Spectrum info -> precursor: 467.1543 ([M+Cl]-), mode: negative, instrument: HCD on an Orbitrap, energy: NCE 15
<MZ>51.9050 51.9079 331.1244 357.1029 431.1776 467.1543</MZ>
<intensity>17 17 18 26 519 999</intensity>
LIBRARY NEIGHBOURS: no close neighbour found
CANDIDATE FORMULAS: C23H26F2N2O4 (-2.7 ppm), C24H30FO4P (-3.9 ppm), C18H38ClO5PS (-4.0 ppm); 85 CHNOPSFCl formulas within 5 ppm
FORMULA: C23H26F2N2O4
CLASS: Carboxylic acids and derivatives / Amino acids, peptides, and analogues
SMILES: CC(NC(=O)Cc1cc(F)cc(F)c1)C(=O)NC(C(=O)OC(C)(C)C)c1ccccc1
NAME: dapt
